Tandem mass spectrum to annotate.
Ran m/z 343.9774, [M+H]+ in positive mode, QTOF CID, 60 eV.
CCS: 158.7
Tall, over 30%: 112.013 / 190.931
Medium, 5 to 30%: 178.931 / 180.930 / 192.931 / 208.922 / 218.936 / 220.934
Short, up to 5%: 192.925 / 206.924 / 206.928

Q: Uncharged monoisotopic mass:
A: 342.9689
Q: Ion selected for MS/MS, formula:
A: C10H13BrF2NO3S+
Q: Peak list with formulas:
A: 190.931 C6H2BrF2+, 112.013 C6H2F2+
Q: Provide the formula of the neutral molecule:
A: C10H12BrF2NO3S
Q: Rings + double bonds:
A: 4
Q: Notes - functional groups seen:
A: alcohol; sulfonamide; benzene ring; aryl fluoride; aryl bromide
Q: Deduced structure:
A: CCC(CO)NS(=O)(=O)c1ccc(F)c(Br)c1F
Q: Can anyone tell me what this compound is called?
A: 3-bromo-2,4-difluoro-N-[(2R)-1-hydroxybutan-2-yl]benzene-1-sulfonamide
